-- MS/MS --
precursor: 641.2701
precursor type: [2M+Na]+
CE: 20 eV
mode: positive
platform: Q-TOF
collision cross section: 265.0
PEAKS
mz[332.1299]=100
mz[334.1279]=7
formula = C16H23NO3S
fragments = 332.1299 C16H23NNaO3S+
